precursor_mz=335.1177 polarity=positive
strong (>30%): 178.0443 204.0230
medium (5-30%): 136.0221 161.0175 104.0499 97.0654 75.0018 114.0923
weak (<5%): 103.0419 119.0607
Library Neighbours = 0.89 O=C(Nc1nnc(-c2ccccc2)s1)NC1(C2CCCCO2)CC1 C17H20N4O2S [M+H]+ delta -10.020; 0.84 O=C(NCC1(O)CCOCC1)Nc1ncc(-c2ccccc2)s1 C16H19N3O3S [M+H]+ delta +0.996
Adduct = [M+H]+
Formula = C15H18N4O3S
Fragments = 204.0230 C9H6N3OS+; 178.0443 C8H8N3S+; 161.0175 C8H5N2S+; 119.0607 C7H7N2+; 114.0923 C6H12NO+; 104.0499 C7H6N+; 103.0419 C7H5N+; 97.0654 C6H9O+
Groups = alcohol, urea, benzene ring
Smiles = O=C(NCC1(O)CCOCC1)Nc1nnc(-c2ccccc2)s1
Name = 1-[(4-hydroxyoxan-4-yl)methyl]-3-(5-phenyl-1,3,4-thiadiazol-2-yl)urea
Instrument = Bruker timsTOF Pro 2
Collision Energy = 40 eV
Ccs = 179.9
